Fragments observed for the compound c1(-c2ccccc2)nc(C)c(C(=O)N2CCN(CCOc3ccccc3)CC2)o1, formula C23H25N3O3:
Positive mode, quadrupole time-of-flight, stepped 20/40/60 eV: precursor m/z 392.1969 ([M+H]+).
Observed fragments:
dominant [over 30%]: [130.066	392.198	158.061]
intermediate [5 to 30%]: [186.055	104.050	349.155	229.097	255.113]
Ion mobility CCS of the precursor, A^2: 206.8
